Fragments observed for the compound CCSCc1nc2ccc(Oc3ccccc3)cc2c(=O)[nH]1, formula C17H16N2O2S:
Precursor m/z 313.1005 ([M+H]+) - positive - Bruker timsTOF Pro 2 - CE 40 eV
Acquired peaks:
77.039 <7> [C6H5+],
139.055 <4>,
140.053 <4>,
141.070 <2>,
166.066 <37>,
175.051 <3> [C9H7N2O2+],
180.081 <7>,
182.060 <5>,
193.077 <2> [C13H9N2+],
194.061 <13>,
196.076 <10>,
206.061 <4>,
208.076 <3>,
221.072 <99> [C14H9N2O+],
222.055 <100> [C14H8NO2+],
223.087 <10> [C14H11N2O+],
224.071 <70>,
234.079 <2> [C15H10N2O+],
251.082 <81> [C15H11N2O2+]
CCS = 178.2
